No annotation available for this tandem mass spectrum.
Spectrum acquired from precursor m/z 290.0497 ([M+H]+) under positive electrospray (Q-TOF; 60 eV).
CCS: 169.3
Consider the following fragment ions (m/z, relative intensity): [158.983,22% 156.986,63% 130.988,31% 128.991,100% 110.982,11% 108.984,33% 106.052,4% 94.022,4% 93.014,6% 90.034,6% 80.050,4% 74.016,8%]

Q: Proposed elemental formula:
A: C14H9ClFN3O
Q: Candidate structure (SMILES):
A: O=C(Nc1ccc2cn[nH]c2c1)c1c(F)cccc1Cl
